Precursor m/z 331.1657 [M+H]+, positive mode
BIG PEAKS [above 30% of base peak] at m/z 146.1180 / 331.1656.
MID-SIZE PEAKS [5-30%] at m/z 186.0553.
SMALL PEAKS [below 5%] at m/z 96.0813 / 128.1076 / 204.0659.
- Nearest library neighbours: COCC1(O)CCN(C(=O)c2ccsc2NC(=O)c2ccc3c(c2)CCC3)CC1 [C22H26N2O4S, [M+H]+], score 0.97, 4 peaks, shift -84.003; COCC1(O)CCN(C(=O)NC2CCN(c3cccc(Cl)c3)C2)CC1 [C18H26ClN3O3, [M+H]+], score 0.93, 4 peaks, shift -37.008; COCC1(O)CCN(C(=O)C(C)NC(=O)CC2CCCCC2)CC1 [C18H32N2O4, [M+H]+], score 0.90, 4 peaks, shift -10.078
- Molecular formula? C18H22N2O4
- Give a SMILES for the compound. c1(C)ccc2c(O)c(C(=O)N3CCC(CO)(COC)C3)cnc2c1
- Compound: 3-[3-(hydroxymethyl)-3-(methoxymethyl)pyrrolidine-1-carbonyl]-7-methylquinolin-4-ol
- Instrument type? Bruker timsTOF Pro 2
- Which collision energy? 20 eV
- CCS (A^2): 180.7
